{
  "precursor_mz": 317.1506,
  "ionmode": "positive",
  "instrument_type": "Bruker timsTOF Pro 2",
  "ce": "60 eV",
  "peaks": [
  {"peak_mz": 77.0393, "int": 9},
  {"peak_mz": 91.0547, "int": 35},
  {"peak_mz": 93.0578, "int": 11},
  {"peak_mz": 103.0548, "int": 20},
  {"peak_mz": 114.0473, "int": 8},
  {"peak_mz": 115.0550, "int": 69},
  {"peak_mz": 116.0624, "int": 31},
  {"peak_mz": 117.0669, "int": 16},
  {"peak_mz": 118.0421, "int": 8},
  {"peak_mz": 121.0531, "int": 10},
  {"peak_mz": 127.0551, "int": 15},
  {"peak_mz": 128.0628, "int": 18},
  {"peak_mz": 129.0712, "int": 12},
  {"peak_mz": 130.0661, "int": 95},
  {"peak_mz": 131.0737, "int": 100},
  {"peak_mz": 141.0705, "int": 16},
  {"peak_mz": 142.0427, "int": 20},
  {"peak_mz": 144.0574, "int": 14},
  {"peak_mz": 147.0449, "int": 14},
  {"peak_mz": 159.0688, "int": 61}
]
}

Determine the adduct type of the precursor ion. [M+H]+
Write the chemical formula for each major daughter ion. 159.0688 C10H9NO+, 142.0427 C10H6O+, 131.0737 C9H9N+, 130.0661 C9H8N+, 116.0624 C9H8+, 115.0550 C9H7+, 103.0548 C8H7+, 91.0547 C7H7+
What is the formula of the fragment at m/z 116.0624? C9H8+
Neutral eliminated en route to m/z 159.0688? C7H12NO3
Molecular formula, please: C17H20N2O4
How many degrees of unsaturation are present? 9
Proposed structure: C=CCOc1ccc(C2NC(=O)NC(C)=C2C(=O)OCC)cc1
